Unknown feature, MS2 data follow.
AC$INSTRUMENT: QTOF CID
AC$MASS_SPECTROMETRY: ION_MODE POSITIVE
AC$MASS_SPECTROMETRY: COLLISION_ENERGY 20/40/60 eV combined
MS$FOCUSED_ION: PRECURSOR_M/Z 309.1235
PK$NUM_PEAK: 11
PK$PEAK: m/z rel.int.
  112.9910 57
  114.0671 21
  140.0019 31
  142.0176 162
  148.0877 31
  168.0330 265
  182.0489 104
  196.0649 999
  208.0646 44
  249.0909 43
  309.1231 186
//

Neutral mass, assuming [M+H]+: 309.1235 - 1.0073 = 308.1162 Da.
45 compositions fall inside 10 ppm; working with C13H17ClN6O (+3.2 ppm; RDBE 8).
My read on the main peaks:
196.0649 C9H11ClN3+, loss of C4H7N3O
182.0489 C8H9ClN3+, loss of C5H9N3O
168.0330 C7H7ClN3+, loss of C6H11N3O
148.0877 C8H10N3+, loss of C5H8ClN3O
142.0176 C5H5ClN3+, loss of C8H13N3O
140.0019 C5H3ClN3+, loss of C8H15N3O
112.9910 C4H2ClN2+, loss of C9H16N4O
Substructures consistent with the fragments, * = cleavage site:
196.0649 *C1CCCCN1c1ncc(Cl)cn1
182.0489 *CCCCN(*)c1ncc(Cl)cn1
168.0330 *CCCN(*)c1ncc(Cl)cn1
142.0176 *CN(*)c1ncc(Cl)cn1
Formula C13H17ClN6O - structure COCc1n[nH]c(C2CCCCN2c2ncc(Cl)cn2)n1.
